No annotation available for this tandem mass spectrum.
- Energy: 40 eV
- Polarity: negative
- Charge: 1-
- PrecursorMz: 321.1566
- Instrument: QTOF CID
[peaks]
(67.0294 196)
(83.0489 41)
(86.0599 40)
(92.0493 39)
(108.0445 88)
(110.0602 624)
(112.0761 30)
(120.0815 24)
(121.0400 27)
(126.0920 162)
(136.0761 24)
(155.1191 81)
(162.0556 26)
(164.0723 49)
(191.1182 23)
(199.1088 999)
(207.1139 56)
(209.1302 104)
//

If [M-H]- is correct, the neutral compound is 321.1566 + 1.0073 = 322.1639 Da.
27 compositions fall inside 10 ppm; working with C15H22N4O4 (-0.7 ppm; RDBE 7).
My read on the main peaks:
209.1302 C11H17N2O2-, loss of C4H4N2O2
199.1088 C9H15N2O3-, loss of C6H6N2O
126.0920 C7H12NO-, loss of C8H9N3O3
110.0602 C6H8NO-, loss of C9H13N3O3
67.0294 C3H3N2-, loss of C12H18N2O4
Annotated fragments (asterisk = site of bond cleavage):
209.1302 *CCC(=O)N1CC(C(=O)N(C)C)CCC1*
199.1088 *N1CC(C(=O)N(C)C)CCC1C(=O)O
126.0920 *CCC(C*)C(=O)N(C)C
67.0294 *n1cccn1
The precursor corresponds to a C15H22N4O4 species with structure CN(C)C(=O)C1CCC(C(=O)O)N(C(=O)CCn2cccn2)C1.
